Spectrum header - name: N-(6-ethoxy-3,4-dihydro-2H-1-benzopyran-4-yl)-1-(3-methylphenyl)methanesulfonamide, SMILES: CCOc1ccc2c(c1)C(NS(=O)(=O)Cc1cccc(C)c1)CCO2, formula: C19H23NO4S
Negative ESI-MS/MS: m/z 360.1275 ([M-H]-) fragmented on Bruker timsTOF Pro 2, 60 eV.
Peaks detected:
m/z: 133.016; Int: 1000 / m/z: 134.024; Int: 738 / m/z: 135.032; Int: 535 /
m/z: 63.961; Int: 79 = O2S- / m/z: 108.022; Int: 49 = C6H4O2- / m/z: 162.055; Int: 41 = C9H8NO2- /
m/z: 191.005; Int: 37 = C9H5NO2S- / m/z: 77.965; Int: 29 = NO2S-
